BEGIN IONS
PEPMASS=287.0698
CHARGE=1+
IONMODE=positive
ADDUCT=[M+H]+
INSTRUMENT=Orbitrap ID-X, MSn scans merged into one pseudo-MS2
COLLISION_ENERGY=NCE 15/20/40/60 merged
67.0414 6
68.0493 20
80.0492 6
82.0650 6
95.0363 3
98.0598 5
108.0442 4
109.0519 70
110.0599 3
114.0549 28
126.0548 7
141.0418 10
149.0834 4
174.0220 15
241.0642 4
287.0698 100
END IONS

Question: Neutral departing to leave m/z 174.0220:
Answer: C5H7NO2
Question: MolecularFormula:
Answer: C11H14N2O5S
Question: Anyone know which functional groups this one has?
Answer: carboxylic acid; methoxy; sulfonamide; pyridine
Question: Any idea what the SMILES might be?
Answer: C=CCN(CC(=O)O)S(=O)(=O)c1cncc(OC)c1
